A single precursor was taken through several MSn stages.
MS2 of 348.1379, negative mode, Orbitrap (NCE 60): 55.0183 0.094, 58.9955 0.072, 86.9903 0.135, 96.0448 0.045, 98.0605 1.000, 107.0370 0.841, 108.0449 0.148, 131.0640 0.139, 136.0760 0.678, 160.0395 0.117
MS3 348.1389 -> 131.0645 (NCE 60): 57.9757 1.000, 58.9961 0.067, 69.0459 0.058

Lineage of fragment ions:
C17H22N3O3S- -(C12H11NO3)-> C5H11N2S-
Adduct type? [M-H]-. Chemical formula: C17H23N3O3S. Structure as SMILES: CCN=C1SC(C(=O)Nc2cccc(OCC)c2)CC(=O)N1CC.
